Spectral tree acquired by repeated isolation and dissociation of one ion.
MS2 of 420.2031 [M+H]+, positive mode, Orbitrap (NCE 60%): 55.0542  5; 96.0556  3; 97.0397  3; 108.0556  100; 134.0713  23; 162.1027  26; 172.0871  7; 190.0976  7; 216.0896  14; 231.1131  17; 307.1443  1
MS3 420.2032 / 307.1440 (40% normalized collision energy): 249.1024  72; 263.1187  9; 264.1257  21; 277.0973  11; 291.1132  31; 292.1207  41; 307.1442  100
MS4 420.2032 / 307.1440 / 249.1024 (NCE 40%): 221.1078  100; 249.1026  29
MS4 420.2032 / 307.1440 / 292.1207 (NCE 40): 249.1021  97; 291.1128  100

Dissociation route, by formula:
C23H26N5O3+, minus C4H7N3O gives C19H19N2O2+, minus C3H6O gives C16H13N2O+
C23H26N5O3+, minus C4H7N3O gives C19H19N2O2+, minus CH3 gives C18H16N2O2+
{"formula": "C23H25N5O3", "smiles": "COc1cc(OC)cc(-c2cccc(NC(=O)C3CCN(c4cnccn4)CC3)n2)c1"}
